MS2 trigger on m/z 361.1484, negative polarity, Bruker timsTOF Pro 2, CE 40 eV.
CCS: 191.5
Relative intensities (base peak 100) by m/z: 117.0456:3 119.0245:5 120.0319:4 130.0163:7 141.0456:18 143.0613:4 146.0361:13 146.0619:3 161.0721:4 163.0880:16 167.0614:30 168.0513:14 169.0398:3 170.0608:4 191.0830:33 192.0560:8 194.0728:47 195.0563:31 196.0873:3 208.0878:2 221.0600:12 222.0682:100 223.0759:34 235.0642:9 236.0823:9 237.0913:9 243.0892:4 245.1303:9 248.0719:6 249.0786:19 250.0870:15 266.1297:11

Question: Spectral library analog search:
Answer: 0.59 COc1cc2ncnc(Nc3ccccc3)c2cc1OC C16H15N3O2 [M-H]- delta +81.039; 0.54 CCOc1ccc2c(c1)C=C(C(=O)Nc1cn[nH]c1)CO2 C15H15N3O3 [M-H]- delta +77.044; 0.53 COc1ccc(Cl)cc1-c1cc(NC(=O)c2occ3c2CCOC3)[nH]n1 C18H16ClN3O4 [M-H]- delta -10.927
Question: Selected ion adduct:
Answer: [M-H]-
Question: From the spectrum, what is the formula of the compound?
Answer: C18H20F2N4O2
Question: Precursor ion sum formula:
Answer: C18H19F2N4O2-
Question: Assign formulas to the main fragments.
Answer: 249.0786 C14H9N4O-; 195.0563 C12H7N2O-; 194.0728 C12H8N3-
Question: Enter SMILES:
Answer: O=C(Nc1cnn(-c2ccccc2)c1C(F)F)C1CN(C2CCOC2)C1
Question: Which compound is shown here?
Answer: N-[5-(difluoromethyl)-1-phenyl-1H-pyrazol-4-yl]-1-(oxolan-3-yl)azetidine-3-carboxamide
